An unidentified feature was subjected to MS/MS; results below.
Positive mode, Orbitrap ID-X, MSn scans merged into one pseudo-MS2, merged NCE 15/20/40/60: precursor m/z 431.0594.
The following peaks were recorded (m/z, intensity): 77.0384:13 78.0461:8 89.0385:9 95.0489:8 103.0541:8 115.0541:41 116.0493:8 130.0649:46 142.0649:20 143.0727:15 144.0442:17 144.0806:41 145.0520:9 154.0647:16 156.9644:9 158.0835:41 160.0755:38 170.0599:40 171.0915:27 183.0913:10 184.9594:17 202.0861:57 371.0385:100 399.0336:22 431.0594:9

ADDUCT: [M+H]+
NEUTRAL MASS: 430.0528
PRECURSOR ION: C20H20BrN2O4+
FRAGMENTS: 371.0385 C18H16BrN2O2+, 202.0861 C12H12NO2+, 130.0649 C9H8N+
DIAGNOSTIC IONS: 130.0649 = indolylmethyl (quinolinium)
FORMULA: C20H19BrN2O4
RDBE: 12
GROUPS: ester; amide; methoxy; benzene ring; indole; aryl bromide
SMILES: COC(=O)C(Cc1c[nH]c2ccccc12)NC(=O)COc1ccc(Br)cc1
